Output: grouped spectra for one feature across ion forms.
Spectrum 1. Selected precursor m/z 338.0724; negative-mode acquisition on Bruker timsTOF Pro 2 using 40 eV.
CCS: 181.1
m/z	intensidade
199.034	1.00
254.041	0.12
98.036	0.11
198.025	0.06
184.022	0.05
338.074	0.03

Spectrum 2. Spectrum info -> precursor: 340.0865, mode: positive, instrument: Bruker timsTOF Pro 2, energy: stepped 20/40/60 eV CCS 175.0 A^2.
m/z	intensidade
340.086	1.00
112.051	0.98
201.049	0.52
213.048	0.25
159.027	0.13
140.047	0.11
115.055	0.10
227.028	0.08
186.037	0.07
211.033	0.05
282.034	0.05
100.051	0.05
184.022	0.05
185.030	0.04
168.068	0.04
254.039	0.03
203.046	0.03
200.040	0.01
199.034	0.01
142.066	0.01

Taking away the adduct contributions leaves 339.0797 from 338.0724 as [M-H]-; 339.0792 from 340.0865 as [M+H]+.
{"formula": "C16H13N5O2S", "fragments": "from the [M-H]- precursor, 199.034 C11H7N2S-, 198.025 C11H6N2S-, 184.022 C11H6NS-, 98.036 C3H4N3O-", "smiles": "Cn1cnn(CC(=O)Nc2nc3c(ccc4ccccc43)s2)c1=O"}
